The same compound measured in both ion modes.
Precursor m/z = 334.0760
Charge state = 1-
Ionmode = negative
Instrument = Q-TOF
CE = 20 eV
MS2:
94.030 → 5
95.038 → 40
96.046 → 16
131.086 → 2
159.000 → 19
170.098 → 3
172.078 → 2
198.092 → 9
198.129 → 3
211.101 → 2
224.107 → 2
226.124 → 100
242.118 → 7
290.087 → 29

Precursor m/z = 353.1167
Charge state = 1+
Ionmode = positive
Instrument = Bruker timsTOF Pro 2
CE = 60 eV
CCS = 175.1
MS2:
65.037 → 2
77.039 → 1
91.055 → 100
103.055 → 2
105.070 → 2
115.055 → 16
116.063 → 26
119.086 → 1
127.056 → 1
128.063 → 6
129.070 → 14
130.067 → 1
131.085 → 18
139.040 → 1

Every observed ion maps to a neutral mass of 335.0833 from 334.0760 as [M-H]-; 335.0829 from 353.1167 as [M+NH4]+.
- Anyone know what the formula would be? C16H17NO5S
- Major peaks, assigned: from the [M+NH4]+ precursor, 131.085 C10H11+, 129.070 C10H9+, 116.063 C9H8+, 115.055 C9H7+, 91.055 C7H7+
- Which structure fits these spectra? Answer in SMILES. c1c(S(=O)(=O)NC2(c3ccccc3C)CC2)oc(C(=O)O)c1C
